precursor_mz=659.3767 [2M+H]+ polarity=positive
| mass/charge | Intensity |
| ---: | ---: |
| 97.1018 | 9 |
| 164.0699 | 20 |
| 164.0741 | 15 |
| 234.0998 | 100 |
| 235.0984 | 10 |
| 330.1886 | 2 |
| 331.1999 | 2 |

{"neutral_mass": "329.1852", "formula": "C17H23N5O2", "smiles": "CC1CCCCC1OCC(=O)Nc1ccc(Cc2nnn[nH]2)cc1", "instrument": "Bruker timsTOF Pro 2", "collision_energy": "40 eV", "ccs": "273.7"}
